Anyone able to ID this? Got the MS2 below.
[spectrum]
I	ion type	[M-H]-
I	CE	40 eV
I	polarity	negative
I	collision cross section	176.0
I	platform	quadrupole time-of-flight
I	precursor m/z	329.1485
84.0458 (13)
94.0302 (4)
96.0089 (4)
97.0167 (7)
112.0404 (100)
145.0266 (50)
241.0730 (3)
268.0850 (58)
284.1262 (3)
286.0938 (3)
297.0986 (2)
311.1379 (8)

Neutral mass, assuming [M-H]-: 329.1485 + 1.0073 = 330.1558 Da.
Of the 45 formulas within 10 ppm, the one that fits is C16H21F3N2O2 (+0.8 ppm, RDBE 6).
Given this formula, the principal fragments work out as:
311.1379 C16H18F3N2O-, loss of water (H2O)
268.0850 C13H11F3N2O-, loss of C3H9O
241.0730 C12H10F3NO-, loss of C4H10NO
145.0266 C7H4F3-, loss of C9H16N2O2
112.0404 C5H6NO2-, loss of C11H14F3N
97.0167 C4H3NO2-, loss of C12H17F3N
96.0089 C4H2NO2-, loss of C12H18F3N
94.0302 C5H4NO-, loss of C11H16F3NO
84.0458 C4H6NO-, loss of C12H14F3NO
Output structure CC(CC(N)=O)C(=O)NC(c1cccc(C(F)(F)F)c1)C(C)C, formula C16H21F3N2O2.
